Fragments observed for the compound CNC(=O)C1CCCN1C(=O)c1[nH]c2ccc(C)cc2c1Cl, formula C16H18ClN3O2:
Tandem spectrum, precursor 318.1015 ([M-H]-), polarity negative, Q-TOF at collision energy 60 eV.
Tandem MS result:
#mass,RA
114.056,29
130.066,3
163.019,14
164.028,100
189.022,33
205.077,3
249.067,12
Collision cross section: 175.0
